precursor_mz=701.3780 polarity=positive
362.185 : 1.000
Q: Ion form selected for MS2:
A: [2M+Na]+
Q: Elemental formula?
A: C20H25N3O2
Q: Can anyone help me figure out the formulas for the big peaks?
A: 362.185 C20H25N3NaO2+
Q: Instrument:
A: Bruker timsTOF Pro 2
Q: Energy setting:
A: 20 eV
Q: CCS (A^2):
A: 254.8
